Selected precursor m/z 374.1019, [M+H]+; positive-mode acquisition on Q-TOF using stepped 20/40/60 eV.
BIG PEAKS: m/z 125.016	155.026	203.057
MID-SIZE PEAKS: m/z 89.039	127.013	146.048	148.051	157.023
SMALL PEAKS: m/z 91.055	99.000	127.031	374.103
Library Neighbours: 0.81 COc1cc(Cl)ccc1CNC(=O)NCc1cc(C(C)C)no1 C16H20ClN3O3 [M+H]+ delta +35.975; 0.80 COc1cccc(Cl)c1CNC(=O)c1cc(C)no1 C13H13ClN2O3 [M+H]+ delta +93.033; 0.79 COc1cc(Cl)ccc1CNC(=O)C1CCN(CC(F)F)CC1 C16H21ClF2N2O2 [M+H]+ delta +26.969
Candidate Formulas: C17H16ClN5O3 (+1.2 ppm), C23H16FNOS (+2.6 ppm), C22H16ClN3O (-9.6 ppm); 119 CHNOPSFCl formulas within 10 ppm
Formula: C17H16ClN5O3
Fragments: 203.057 C9H7N4O2+; 155.026 C8H8ClO+; 127.031 C7H8Cl+; 125.016 C7H6Cl+; 99.000 C5H4Cl+; 91.055 C7H7+; 89.039 C7H5+
Diagnostic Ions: 125.016 = chlorobenzyl; 91.055 = benzyl/tropylium
Smiles: COc1ccc(Cl)cc1CNC(=O)c1cnn(-c2ccc(=O)[nH]n2)c1C
Name: N-[(5-chloro-2-methoxyphenyl)methyl]-5-methyl-1-(6-oxo-1,6-dihydropyridazin-3-yl)-1H-pyrazole-4-carboxamide
